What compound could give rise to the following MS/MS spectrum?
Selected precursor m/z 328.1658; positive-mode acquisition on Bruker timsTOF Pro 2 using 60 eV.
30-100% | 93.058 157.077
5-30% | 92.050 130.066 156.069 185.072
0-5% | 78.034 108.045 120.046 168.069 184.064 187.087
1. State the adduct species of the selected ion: [M+H]+
2. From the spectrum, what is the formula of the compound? C18H21N3O3
3. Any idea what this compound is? N-(4-hydroxycyclohexyl)-3-[(pyridin-4-yl)methoxy]pyridine-2-carboxamide
4. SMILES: O=C(NC1CCC(O)CC1)c1ncccc1OCc1ccncc1
